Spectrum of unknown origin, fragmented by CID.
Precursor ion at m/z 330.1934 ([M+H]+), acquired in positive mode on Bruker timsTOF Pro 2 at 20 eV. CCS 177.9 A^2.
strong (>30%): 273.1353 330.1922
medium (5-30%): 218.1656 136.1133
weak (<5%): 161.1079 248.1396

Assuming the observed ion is [M+H]+, M is 330.1934 - 1.0073 = 329.1861 Da.
25 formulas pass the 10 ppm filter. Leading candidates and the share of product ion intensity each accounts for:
C9H25ClFN9O +2.0 ppm, 98%
C15H28N3O3P -2.1 ppm, 98%
C17H23N5O2 +2.9 ppm, 100%
C12H23F4N5O +6.8 ppm, 97%
Candidate C17H23N5O2 preferred (+2.9 ppm, RDBE 9); candidates such as C15H28N3O3P achieve the same coverage only with more heteroatom kinds.
Product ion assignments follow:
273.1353 C14H17N4O2+, loss of C3H7N
248.1396 C13H18N3O2+, loss of C4H6N2
218.1656 C13H20N3+, loss of C4H4N2O2
161.1079 C10H13N2+, loss of C7H11N3O2
136.1133 C9H14N+, loss of C8H10N4O2
These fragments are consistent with N-{[(2R,3S)-1-cyclopropyl-2-(1-methyl-1H-pyrazol-5-yl)piperidin-3-yl]methyl}-1,2-oxazole-3-carboxamide, C17H23N5O2 (Cn1nccc1C1C(CNC(=O)c2ccon2)CCCN1C1CC1).
